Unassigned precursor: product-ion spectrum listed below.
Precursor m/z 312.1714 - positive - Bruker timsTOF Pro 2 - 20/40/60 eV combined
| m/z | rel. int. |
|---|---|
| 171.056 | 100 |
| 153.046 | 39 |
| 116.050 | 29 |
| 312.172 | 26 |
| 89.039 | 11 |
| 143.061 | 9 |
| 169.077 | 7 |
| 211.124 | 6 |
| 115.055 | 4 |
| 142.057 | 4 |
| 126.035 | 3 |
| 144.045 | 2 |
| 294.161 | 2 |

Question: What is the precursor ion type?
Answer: [M+H]+
Question: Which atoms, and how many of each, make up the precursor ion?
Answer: C18H22N3O2+
Question: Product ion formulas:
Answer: 171.056 C10H7N2O+; 153.046 C10H5N2+; 116.050 C8H6N+
Question: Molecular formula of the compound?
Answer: C18H21N3O2
Question: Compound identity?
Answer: 2-cyclopropyl-6-methyl-4-[2-(1H-pyrazol-4-yl)benzoyl]morpholine
Question: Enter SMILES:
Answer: CC1CN(C(=O)c2ccccc2-c2cn[nH]c2)CC(C2CC2)O1
